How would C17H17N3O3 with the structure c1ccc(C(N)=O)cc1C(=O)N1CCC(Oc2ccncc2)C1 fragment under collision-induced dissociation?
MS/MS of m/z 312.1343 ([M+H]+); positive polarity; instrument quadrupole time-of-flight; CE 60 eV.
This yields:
No.,m/z,intensité,attribution
1,74.016,0.05,C6H2+
2,75.024,0.28,C6H3+
3,92.050,0.67,C6H6N+
4,96.045,1.00,C5H6NO+
5,103.019,0.60,C7H3O+
6,120.045,0.28,C7H6NO+
7,148.040,0.28,C8H6NO2+
Collision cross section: 165.6
